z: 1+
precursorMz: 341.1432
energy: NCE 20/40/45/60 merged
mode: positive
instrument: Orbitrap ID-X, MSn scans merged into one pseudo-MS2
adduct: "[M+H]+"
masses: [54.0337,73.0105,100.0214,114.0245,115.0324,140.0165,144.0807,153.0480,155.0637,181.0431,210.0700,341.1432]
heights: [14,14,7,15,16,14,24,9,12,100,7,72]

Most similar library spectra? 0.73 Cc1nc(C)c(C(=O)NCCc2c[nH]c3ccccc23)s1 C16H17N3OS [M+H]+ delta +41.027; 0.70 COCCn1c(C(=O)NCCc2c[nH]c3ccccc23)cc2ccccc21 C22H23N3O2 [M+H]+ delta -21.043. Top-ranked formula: C18H20N4OS. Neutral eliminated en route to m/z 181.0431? C10H12N2. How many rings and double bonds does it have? 11. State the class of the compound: Organoheterocyclic compounds > Indoles and derivatives > Indoles. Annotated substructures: amide, benzene ring, indole, thiazole. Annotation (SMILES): Cc1nc(NC2CC2)sc1C(=O)NCCc1c[nH]c2ccccc12.
